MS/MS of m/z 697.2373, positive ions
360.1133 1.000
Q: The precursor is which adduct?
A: [2M+Na]+
Q: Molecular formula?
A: C16H17F2N3O3
Q: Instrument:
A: Bruker timsTOF Pro 2
Q: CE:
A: 20/40/60 eV combined
Q: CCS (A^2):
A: 242.1
